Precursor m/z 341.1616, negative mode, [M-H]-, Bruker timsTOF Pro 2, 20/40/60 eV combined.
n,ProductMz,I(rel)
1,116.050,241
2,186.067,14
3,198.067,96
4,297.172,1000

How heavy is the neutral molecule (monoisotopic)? 342.1692
MolecularFormula: C18H22N4O3
Substructures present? carboxylic acid; amide; tertiary amine; benzene ring; pyrazole
Inferred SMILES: c1(C(=O)O)cc(C(=O)NCC(C2CC2)N(C)C)nn1-c1ccccc1
